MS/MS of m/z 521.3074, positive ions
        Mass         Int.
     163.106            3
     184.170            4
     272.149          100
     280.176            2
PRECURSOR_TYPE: [2M+Na]+. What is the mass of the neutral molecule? 249.1590. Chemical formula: C12H19N5O. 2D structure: CN1CC2C(CCCN2Cc2cnnn2C)C1=O. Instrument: Bruker timsTOF Pro 2. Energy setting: stepped 20/40/60 eV. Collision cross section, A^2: 267.5.
